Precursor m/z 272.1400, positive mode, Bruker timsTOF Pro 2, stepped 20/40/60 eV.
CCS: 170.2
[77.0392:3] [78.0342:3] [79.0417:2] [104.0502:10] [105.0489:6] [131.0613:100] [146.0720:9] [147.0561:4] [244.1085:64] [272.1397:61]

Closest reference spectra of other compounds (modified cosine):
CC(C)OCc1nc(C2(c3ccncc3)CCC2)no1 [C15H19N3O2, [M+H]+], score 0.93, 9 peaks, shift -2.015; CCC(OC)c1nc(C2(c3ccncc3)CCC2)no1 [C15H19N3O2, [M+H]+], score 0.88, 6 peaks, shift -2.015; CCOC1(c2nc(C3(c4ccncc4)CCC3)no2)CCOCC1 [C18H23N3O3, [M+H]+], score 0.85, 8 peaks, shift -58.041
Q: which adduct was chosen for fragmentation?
[M+H]+
What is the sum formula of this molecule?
C15H17N3O2
Top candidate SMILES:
c1cc(C2(c3noc(C4CCCO4)n3)CCC2)ccn1
